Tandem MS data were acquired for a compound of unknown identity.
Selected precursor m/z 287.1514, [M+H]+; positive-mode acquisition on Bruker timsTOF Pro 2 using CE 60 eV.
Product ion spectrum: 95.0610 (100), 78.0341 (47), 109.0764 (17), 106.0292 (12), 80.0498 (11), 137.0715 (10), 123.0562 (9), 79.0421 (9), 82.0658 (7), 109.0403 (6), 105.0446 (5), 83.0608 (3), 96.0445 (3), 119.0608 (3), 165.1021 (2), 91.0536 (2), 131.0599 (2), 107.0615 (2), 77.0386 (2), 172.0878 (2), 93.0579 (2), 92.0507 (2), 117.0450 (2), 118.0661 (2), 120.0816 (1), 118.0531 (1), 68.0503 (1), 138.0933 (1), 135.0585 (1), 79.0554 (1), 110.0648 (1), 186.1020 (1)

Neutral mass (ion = [M+H]+): 287.1514 - 1.0073 = 286.1441 Da.
10 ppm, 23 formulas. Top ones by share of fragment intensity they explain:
C12H19FN4O3 0.0 ppm, 97%
C13H23N2O3P -1.8 ppm, 98%
C15H18N4O2 +4.0 ppm, 99%
C8H15FN10O +9.4 ppm, 99%
Coverage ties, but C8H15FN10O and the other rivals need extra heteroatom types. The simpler C15H18N4O2 is right (+4.0 ppm; RDBE 9).
Which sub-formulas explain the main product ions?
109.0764 C6H9N2+, loss of C9H10N2O2
106.0292 C6H4NO+, loss of C9H15N3O
95.0610 C5H7N2+, loss of C10H12N2O2
80.0498 C5H6N+, loss of C10H13N3O2
78.0341 C5H4N+, loss of C10H15N3O2
Substructure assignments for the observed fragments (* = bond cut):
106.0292 *C(=O)c1ccncc1
95.0610 *C(*)c1cnn(C)c1
80.0498 *c1ccncc1
78.0341 *c1ccncc1
Conclusion: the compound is Cn1cc(C2OCCCC2NC(=O)c2ccncc2)cn1, formula C15H18N4O2.
